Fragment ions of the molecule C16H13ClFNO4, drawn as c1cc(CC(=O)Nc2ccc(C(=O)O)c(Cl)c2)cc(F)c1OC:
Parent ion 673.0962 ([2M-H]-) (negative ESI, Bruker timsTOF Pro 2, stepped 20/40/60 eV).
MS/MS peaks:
strong (>30%): 336.045 [C16H12ClFNO4-]
medium (5-30%): 124.033 292.054 [C15H12ClFNO2-]
weak (<5%): 151.991 [C7H3ClNO-] 195.981 [C8H3ClNO3-]
